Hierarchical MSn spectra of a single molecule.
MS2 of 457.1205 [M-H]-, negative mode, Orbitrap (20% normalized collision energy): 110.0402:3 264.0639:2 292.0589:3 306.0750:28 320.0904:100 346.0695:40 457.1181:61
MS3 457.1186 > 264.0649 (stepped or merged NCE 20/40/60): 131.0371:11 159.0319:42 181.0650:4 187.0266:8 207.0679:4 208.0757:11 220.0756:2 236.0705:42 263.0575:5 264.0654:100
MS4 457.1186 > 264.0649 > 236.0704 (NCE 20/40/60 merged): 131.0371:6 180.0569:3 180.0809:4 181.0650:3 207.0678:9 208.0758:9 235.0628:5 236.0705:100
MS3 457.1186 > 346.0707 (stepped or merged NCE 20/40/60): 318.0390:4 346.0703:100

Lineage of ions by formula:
C26H18FN2O5- -(C10H8FNO2)-> C16H10NO3- -(CO)-> C15H10NO2-
C26H18FN2O5- -(C6H6FN)-> C20H12NO5-
formula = C26H19FN2O5
smiles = O=C(Cn1cc(C(=O)c2ccccc2)c(=O)c2cc3c(cc21)OCCO3)Nc1ccc(F)cc1
